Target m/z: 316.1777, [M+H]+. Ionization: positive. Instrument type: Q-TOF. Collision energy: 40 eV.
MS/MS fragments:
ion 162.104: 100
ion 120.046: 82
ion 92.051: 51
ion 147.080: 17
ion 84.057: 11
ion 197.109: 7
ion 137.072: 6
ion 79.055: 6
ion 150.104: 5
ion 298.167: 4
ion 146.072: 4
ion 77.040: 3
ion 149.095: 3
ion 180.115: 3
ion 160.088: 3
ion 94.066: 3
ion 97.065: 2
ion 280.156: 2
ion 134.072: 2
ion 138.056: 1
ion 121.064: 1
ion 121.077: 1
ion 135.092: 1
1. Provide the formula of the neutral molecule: C16H21N5O2
2. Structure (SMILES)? Cc1cncc(C(=O)NCC2CC(c3nncn3C)CC2O)c1
